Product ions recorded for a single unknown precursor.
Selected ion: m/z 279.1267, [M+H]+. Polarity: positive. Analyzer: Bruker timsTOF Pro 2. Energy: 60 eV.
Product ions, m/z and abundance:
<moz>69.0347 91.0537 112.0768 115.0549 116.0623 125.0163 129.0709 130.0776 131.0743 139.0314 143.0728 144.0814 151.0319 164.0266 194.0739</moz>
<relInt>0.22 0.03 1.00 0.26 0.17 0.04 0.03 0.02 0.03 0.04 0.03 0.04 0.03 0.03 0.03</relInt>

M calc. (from [M+H]+): 279.1267 - 1.0073 = 278.1194 Da
Accurate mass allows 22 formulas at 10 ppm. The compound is C15H19ClN2O (+3.0 ppm, 7 rings plus double bonds).
Consistent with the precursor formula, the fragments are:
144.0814 C10H10N+, loss of C5H10ClNO
139.0314 C8H8Cl+, loss of C7H12N2O
131.0743 C9H9N+, loss of C6H11ClNO
129.0709 C10H9+, loss of C5H11ClN2O
125.0163 C7H6Cl+, loss of C8H14N2O; chlorobenzyl
116.0623 C9H8+, loss of C6H12ClN2O
115.0549 C9H7+, loss of C6H13ClN2O
112.0768 C6H10NO+, loss of C9H10ClN
69.0347 C4H5O+, loss of C11H15ClN2
Spectrum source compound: O=C(NCCN1CCc2c(Cl)cccc2C1)C1CC1, C15H19ClN2O.
